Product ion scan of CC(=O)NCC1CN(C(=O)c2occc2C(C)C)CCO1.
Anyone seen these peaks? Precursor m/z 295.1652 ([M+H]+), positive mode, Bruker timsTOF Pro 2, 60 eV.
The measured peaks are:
**w [<5%]** 107.049 [C7H7O+]; 143.082 [C6H11N2O2+]; 108.057 [C7H8O+]; 98.060 [C5H8NO+]; 122.037 [C7H6O2+]
**m [5-30%]** 77.040 [C6H5+]; 137.060 [C8H9O2+]; 119.050 [C8H7O+]; 81.034 [C5H5O+]; 94.042 [C6H6O+]; 95.050 [C6H7O+]
**s [>30%]** 109.029 [C6H5O2+]; 91.055 [C7H7+]; 79.055 [C6H7+]; 109.065 [C7H9O+]; 81.071 [C6H9+]
